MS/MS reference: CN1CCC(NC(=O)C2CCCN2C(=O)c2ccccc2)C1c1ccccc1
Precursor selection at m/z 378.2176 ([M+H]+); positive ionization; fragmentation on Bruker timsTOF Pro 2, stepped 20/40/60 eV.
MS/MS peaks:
105.034/100
378.219/56
174.092/29
77.039/16
202.087/12
160.112/11
360.207/3
117.070/3
129.070/2
CCS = 194.1
